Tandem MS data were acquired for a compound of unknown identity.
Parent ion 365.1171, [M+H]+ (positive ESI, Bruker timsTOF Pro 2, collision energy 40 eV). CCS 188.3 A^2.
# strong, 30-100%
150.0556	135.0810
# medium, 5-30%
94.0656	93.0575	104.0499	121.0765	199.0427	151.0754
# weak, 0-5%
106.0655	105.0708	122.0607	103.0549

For [M+H]+ the neutral molecule weighs 365.1171 - 1.0073 = 364.1098.
Taking C17H20N2O5S from the 125 candidates at 10 ppm (+1.5 ppm error, RDBE 9).
Fragment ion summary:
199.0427 C9H11O3S+, loss of C8H10N2O2
150.0556 C8H8NO2+, loss of C9H13NO3S
135.0810 C9H11O+, loss of C8H10N2O4S
121.0765 C7H9N2+, loss of C10H12O5S
104.0499 C7H6N+, loss of C10H15NO5S
94.0656 C6H8N+, loss of C11H13NO5S
93.0575 C6H7N+, loss of C11H14NO5S
Bond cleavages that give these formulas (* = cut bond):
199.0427 *S(=O)(=O)c1cc(C)c(OC)cc1C
150.0556 *C(Cc1ccncc1)C(=O)O
135.0810 *c1cc(C)c(OC)cc1C
121.0765 *NC(*)Cc1ccncc1
The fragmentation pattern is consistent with COc1cc(C)c(S(=O)(=O)NC(Cc2ccncc2)C(=O)O)cc1C, formula C17H20N2O5S.
